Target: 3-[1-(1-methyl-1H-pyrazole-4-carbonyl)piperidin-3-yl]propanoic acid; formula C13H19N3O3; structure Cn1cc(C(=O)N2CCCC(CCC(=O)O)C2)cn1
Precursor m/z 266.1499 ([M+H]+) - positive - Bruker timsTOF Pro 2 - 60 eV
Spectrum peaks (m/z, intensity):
{"mz": [109.040, 82.030], "intensity": [100, 6]}
